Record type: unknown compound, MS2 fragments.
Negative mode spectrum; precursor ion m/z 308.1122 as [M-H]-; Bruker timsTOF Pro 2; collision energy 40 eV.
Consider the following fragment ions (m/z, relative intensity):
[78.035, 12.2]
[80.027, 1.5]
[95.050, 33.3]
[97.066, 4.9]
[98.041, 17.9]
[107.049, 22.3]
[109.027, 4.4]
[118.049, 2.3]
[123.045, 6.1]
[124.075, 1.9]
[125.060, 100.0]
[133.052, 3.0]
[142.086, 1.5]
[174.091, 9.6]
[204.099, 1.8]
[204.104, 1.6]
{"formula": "C13H18F3NO4", "groups": "carboxylic acid; amide; pyrrolidine; trifluoromethyl", "smiles": "O=C(CC1CCCCO1)N1CCC(C(=O)O)(C(F)(F)F)C1"}
